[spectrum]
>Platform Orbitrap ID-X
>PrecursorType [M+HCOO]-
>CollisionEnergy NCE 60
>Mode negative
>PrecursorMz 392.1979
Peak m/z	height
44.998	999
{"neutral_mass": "347.1998", "formula": "C22H25N3O", "name": "N-{2-[4-(1-methyl-1H-pyrazol-5-yl)phenyl]ethyl}-2-phenylbutanamide", "smiles": "CCC(C(=O)NCCc1ccc(-c2ccnn2C)cc1)c1ccccc1"}
